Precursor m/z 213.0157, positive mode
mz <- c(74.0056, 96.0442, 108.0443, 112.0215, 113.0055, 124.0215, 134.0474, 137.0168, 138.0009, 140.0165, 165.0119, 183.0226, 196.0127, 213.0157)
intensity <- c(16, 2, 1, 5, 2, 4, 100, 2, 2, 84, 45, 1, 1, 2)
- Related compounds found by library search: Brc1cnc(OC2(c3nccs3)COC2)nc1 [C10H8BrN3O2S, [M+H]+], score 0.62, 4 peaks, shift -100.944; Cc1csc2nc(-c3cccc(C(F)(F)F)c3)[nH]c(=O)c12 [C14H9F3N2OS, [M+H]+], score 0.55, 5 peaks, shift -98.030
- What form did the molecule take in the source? [M+H]+
- What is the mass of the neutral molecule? 212.0078
- Assigned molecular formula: C8H8N2OS2
- What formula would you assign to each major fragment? 165.0119 C7H5N2OS+; 140.0165 C6H6NOS+; 124.0215 C6H6NS+; 112.0215 C5H6NS+; 74.0056 C2H4NS+
- How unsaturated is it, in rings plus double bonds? 6
- Functional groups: aniline nitrogen, thioether, benzene ring
- Give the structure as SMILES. CSC1=N[S+]([O-])c2ccccc2N1
- Which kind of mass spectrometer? Orbitrap ID-X
- CE: NCE 30%
